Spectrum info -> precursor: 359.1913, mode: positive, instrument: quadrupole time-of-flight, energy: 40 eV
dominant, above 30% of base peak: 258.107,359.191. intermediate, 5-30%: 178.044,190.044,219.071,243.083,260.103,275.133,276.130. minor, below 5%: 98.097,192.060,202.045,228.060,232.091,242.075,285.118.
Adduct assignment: [M+H]+
Q: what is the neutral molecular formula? C19H26N4OS
Q: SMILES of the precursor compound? CC(C)CC(=O)NC1CN(c2cc(-c3cccs3)ncn2)CC1(C)C
Identify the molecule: N-{4,4-dimethyl-1-[6-(thiophen-2-yl)pyrimidin-4-yl]pyrrolidin-3-yl}-3-methylbutanamide
